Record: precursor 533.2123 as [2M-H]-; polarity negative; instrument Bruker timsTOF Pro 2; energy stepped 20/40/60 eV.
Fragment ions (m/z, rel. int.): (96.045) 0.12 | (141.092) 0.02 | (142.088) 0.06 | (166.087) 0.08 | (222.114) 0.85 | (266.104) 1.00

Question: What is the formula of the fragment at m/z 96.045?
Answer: C5H6NO-
Question: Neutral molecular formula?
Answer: C13H17NO5
Question: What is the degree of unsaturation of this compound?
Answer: 6
Question: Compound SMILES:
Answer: CC1(C(=O)NCc2ccc(C(=O)O)o2)CCCOC1
Question: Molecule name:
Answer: 5-{[(3-methyloxan-3-yl)formamido]methyl}furan-2-carboxylic acid
